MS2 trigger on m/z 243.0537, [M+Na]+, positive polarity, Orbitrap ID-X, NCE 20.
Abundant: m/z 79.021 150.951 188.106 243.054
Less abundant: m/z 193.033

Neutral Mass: 220.0648
Candidate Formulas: C11H9FN2O2 (-1.5 ppm), C6H10ClFN6 (+2.4 ppm), C13H13ClO (-4.6 ppm); 6 CHNOPSFCl formulas within 5 ppm
Formula: C11H9FN2O2
